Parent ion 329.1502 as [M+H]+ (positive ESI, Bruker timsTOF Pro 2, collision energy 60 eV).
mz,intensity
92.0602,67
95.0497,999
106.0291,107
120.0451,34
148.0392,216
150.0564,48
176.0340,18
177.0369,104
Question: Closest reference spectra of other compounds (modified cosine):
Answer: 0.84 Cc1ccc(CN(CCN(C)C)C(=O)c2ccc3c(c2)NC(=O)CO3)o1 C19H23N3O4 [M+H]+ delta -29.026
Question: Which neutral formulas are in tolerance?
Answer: C15H21FN2O5 (-1.6 ppm), C18H20N2O4 (+1.9 ppm), C10H24N4O6S (+3.9 ppm), C16H17FN6O (-5.7 ppm), C8H19ClF2N10 (-6.6 ppm); 50 CHNOPSFCl formulas within 10 ppm
Question: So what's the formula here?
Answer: C18H20N2O4
Question: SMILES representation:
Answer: Cc1ccc(CN(C(=O)c2ccc3c(c2)NC(=O)CO3)C(C)C)o1
